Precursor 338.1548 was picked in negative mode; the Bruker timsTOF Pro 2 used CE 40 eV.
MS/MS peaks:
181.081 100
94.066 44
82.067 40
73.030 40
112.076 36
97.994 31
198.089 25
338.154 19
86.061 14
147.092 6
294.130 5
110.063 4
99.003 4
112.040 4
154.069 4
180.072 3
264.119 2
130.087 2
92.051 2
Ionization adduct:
[M-H]-
Major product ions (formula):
181.081 C9H13N2S-, 112.076 C6H10NO-, 94.066 C6H8N-, 82.067 C5H8N-, 73.030 C3H5O2-
m/z 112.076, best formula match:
C6H10NO-
Which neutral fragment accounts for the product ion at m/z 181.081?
C7H11NO3
Top-ranked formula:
C16H25N3O3S
Give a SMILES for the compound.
CC(O)C1CN(C(=O)Nc2ncc(C3CCCCC3)s2)CCO1
